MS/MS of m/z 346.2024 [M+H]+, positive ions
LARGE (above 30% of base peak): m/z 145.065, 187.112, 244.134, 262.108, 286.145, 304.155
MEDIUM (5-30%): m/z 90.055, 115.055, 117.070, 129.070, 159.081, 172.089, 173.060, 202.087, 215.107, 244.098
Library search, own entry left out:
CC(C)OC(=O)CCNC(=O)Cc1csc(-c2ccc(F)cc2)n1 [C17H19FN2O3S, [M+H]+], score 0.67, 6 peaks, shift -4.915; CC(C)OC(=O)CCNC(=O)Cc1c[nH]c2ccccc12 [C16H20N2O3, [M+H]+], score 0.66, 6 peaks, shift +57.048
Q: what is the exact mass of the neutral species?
345.1940
Predicted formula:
C20H27NO4
Formula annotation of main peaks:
304.155 C17H22NO4+; 286.145 C17H20NO3+; 244.134 C15H18NO2+; 187.112 C13H15O+; 145.065 C10H9O+
Moieties:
ester, amide, benzene ring, furan
Structure, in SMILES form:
Cc1cc2occ(CC(=O)NCCC(=O)OC(C)C)c2cc1C(C)C
MS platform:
Bruker timsTOF Pro 2
Energy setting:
20/40/60 eV combined
CCS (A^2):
190.5
